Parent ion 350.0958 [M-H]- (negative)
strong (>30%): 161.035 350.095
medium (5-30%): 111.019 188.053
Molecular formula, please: C19H17N3O2S. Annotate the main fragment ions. 188.053 C11H10NS-; 161.035 C8H5N2O2-. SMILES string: NC(=O)c1cccc(NC(=O)c2c(-n3cccc3)sc3c2CCC3)c1. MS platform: Orbitrap ID-X. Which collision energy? NCE 20.
